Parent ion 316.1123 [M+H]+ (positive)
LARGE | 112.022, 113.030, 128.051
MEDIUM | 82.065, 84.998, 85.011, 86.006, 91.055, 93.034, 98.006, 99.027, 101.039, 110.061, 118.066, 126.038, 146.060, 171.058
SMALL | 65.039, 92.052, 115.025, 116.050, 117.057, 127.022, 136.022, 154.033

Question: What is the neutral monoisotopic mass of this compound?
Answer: 315.1041
Question: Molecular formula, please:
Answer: C16H17N3O2S
Question: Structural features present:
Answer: amide; lactam; benzene ring; thiazole
Question: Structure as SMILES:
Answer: CC(C)c1ncsc1C(=O)NC1Cc2ccccc2NC1=O
Question: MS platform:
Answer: Bruker timsTOF Pro 2
Question: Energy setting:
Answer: 60 eV
Question: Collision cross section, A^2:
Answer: 178.1
